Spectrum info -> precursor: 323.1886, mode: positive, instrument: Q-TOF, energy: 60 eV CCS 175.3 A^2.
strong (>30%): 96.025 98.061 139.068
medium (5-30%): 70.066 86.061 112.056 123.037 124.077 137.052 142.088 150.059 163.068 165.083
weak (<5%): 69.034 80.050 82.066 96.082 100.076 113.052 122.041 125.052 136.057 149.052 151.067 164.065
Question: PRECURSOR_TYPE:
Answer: [M+H]+
Question: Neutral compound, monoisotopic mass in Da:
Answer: 322.1805
Question: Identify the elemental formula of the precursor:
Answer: C16H24FN4O2+
Question: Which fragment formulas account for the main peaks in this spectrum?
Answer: 139.068 C7H8FN2+, 98.061 C5H8NO+, 96.025 C5H3FN+
Question: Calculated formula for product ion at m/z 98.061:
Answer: C5H8NO+
Question: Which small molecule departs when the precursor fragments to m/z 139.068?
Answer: C9H16N2O2
Question: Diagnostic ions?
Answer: 70.066 = pyrrolinium (proline/pyrrolidine immonium)
Question: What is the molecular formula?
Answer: C16H23FN4O2
Question: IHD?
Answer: 7
Question: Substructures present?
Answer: lactam, alcohol, tertiary amine, pyridine, piperazine, aryl fluoride
Question: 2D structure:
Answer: O=C1CCCN1CC(O)CN1CCN(c2ccc(F)cn2)CC1
Question: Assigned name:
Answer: 1-{3-[4-(5-fluoropyridin-2-yl)piperazin-1-yl]-2-hydroxypropyl}pyrrolidin-2-one
